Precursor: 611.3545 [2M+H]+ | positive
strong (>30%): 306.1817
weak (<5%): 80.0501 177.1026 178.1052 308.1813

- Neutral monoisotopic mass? 305.1739
- What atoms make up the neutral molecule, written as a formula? C16H23N3O3
- Substructure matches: amide; morpholine; pyrazole
- Please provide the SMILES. C(=O)(c1cnn(CCC)c1C1CC1)N1CC2COCC(C1)O2
- Instrument: Bruker timsTOF Pro 2
- Collision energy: 20 eV
- Collision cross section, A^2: 239.9
